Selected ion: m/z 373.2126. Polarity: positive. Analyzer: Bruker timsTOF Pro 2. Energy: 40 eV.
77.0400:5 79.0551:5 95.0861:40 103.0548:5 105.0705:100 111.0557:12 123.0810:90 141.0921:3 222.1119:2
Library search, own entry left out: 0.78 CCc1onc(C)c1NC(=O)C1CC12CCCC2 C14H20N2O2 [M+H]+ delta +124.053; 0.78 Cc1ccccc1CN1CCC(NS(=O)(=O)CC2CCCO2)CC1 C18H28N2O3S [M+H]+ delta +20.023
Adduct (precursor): [M+H]+
Monoisotopic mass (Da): 372.2049
Give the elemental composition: C21H28N2O4
Which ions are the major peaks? 141.0921 C8H13O2+; 123.0810 C8H11O+; 111.0557 C5H7N2O+; 105.0705 C8H9+; 103.0548 C8H7+; 95.0861 C7H11+; 79.0551 C6H7+; 77.0400 C6H5+
Any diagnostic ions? 77.0400 = phenyl
SMILES: CC(c1ccccc1)N1CC(C(=O)NC2CCCCCC2C(=O)O)CC1=O
